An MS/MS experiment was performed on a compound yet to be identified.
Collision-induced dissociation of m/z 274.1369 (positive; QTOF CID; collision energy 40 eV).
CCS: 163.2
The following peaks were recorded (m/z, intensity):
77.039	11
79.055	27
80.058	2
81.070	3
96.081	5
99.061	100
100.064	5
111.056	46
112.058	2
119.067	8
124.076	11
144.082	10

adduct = [M+H]+
formula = C12H17F2N3O2
smiles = Cc1noc(CCNC(=O)C2CCC(F)(F)CC2)n1
